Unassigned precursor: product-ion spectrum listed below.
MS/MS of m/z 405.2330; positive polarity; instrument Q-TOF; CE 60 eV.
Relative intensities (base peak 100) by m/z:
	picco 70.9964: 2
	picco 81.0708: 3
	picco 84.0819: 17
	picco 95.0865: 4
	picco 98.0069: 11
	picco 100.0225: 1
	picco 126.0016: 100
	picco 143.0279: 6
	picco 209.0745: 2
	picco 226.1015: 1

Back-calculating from [M+H]+, 405.2330 - 1.0073 yields a neutral mass of 404.2257 Da.
75 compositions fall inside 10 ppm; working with C21H32N4O2S (+2.8 ppm; RDBE 8).
Explaining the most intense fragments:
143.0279 C5H7N2OS+, loss of C16H26N2O
126.0016 C5H4NOS+, loss of C16H29N3O
98.0069 C4H4NS+, loss of C17H29N3O2
95.0865 C7H11+, loss of C14H22N4O2S
84.0819 C5H10N+, loss of C16H23N3O2S; tetrahydropyridinium (piperidine type)
Assign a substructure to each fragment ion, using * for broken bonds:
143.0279 *NC(=O)c1scnc1C
126.0016 *C(=O)c1scnc1C
98.0069 *c1scnc1C
84.0819 *C1CCN(*)CC1
The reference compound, Cc1ncsc1C(=O)NC1CCN(C(=O)NC2CCC3CCCCC3C2)CC1, has the formula C21H32N4O2S.
